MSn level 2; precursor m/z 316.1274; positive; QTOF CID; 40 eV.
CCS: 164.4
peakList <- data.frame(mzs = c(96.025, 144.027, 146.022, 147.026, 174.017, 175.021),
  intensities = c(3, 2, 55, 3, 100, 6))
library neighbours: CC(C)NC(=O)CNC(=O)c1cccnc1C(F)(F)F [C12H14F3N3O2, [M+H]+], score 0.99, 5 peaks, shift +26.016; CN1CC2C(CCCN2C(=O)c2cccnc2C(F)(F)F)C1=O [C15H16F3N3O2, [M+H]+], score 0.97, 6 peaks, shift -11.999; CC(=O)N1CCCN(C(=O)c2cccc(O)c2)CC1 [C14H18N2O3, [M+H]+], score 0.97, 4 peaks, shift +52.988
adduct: [M+H]+
formula: C14H16F3N3O2
smiles: NC(=O)C1CCCC(NC(=O)c2cccnc2C(F)(F)F)C1
